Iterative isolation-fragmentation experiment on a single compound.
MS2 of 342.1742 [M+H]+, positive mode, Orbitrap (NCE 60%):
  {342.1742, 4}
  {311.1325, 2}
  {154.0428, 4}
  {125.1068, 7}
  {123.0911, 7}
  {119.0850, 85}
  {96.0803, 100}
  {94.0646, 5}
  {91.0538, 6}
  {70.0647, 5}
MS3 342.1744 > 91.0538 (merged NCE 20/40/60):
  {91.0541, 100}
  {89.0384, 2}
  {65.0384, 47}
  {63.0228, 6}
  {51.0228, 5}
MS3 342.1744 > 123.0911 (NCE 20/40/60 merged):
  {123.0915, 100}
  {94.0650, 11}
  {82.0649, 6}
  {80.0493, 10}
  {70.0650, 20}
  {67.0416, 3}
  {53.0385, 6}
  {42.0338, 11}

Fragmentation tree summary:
C18H24N5S+ -(C11H17N5S)-> C7H7+
1. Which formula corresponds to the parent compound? C18H23N5S
2. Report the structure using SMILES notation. Cc1ccc(Cc2nn3c(C4CCN(C)CC4)nnc3s2)cc1C
